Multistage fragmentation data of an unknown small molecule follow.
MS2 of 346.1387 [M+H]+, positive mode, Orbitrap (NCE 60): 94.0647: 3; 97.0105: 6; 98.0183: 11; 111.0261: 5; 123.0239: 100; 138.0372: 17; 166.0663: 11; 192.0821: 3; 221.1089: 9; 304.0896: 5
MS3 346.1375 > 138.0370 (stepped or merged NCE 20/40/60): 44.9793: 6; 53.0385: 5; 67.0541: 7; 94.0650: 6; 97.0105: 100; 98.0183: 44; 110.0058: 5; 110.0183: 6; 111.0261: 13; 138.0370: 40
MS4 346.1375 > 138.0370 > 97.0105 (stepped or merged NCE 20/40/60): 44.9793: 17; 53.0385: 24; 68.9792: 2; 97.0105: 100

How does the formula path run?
C18H21FN3OS+ -(C11H13FN2O)-> C7H8NS+ -(C2H3N)-> C5H5S+
{"formula": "C18H20FN3OS", "smiles": "c1(C(=O)N2CCN(Cc3nc(C4CC4)cs3)CC2)ccc(F)cc1"}
